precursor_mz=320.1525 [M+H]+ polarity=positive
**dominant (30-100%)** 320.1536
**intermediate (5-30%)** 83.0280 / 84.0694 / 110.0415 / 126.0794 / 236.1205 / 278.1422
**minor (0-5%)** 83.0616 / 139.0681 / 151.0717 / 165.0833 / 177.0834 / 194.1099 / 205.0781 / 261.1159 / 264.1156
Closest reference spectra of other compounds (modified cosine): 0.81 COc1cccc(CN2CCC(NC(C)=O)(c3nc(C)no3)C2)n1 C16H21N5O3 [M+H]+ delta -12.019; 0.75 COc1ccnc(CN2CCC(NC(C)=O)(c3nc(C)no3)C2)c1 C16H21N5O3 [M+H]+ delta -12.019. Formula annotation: C15H18FN5O2. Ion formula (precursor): C15H19FN5O2+. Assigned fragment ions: 278.1422 C13H17FN5O+, 261.1159 C13H14FN4O+, 236.1205 C12H15FN3O+, 177.0834 C10H10FN2+, 139.0681 C7H8FN2+, 110.0415 C6H5FN+, 84.0694 C4H8N2+, 83.0616 C4H7N2+. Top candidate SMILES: CC(=O)NC1(c2nc(C)no2)CCN(Cc2ccc(F)cn2)C1. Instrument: Bruker timsTOF Pro 2. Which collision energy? 20/40/60 eV combined. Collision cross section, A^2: 173.6.
